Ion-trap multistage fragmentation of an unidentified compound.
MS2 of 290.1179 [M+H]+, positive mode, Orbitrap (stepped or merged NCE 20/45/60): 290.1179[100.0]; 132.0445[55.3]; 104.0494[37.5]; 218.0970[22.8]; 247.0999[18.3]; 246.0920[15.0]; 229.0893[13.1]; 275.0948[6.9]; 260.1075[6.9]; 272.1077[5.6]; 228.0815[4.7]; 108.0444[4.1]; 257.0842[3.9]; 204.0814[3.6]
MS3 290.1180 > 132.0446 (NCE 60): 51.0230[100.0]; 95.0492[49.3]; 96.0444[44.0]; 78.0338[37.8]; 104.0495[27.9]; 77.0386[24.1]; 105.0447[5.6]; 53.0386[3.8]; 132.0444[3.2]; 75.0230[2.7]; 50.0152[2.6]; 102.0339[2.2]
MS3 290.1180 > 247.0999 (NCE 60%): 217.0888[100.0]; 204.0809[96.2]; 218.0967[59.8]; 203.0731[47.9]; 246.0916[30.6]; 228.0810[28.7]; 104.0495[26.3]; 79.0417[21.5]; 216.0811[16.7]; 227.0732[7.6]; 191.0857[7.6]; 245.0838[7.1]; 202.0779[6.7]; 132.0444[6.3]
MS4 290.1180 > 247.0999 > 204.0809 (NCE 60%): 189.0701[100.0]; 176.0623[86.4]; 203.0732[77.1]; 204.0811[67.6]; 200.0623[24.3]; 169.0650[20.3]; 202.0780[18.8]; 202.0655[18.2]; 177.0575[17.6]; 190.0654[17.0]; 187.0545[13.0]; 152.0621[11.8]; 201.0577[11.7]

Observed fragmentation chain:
C19H16NO2+ -(C11H10O)-> C8H6NO+
C19H16NO2+ -(C2H3O)-> C17H13NO+ -(C2H3O)-> C15H10N+
Write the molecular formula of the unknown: C19H15NO2. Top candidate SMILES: COc1ccc2cc(C(=O)C=Cc3cccnc3)ccc2c1.
